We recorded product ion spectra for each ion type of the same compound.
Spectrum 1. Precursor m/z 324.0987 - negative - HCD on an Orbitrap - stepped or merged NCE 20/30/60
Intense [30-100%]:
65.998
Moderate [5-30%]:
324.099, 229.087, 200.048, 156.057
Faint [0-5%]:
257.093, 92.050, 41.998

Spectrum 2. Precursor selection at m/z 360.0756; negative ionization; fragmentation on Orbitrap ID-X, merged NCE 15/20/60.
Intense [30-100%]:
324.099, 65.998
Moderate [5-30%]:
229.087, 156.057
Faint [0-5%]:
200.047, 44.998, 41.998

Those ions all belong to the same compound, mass 325.1060 from 324.0987 as [M-H]-, 325.1062 from 360.0756 as [M+Cl]-.
FORMULA	C17H15N3O4
FRAGMENTS	from the [M-H]- precursor, 257.093 C14H13N2O3-; 65.998 C3NO-; 41.998 CNO-
SMILES	CCOC(=O)c1ccc(-c2ccc(C=NNC(=O)CC#N)o2)cc1
